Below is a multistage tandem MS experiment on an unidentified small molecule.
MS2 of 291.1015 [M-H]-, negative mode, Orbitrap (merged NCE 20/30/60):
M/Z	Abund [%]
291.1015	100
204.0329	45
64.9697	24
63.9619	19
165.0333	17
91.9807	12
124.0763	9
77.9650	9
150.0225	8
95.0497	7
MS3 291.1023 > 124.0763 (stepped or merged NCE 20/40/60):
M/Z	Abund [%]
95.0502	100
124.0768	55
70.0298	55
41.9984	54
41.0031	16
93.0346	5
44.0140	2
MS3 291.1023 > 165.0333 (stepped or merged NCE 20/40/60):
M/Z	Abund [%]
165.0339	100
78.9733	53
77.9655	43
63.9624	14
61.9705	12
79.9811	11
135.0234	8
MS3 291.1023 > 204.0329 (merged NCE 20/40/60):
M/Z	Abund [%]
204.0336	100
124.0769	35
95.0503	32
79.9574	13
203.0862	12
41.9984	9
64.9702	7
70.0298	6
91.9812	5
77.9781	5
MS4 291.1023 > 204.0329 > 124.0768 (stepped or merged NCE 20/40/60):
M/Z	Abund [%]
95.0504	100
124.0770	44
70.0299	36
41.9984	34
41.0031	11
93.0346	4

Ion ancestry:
C11H19N2O5S- -(C4H9NO4S)-> C7H10NO-
C11H19N2O5S- -(C7H10O2)-> C4H9N2O3S-
C11H19N2O5S- -(C4H9NO)-> C7H10NO4S- -(O3S)-> C7H10NO-
Formula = C11H20N2O5S
Smiles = O=C(O)CCC1CCN(S(=O)(=O)N2CCOCC2)C1
